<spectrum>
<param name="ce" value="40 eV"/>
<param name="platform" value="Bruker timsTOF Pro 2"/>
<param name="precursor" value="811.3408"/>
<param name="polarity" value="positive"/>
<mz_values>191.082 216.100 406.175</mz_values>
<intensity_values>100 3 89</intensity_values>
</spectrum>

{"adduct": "[2M+H]+", "formula": "C21H22F3N3O2"}
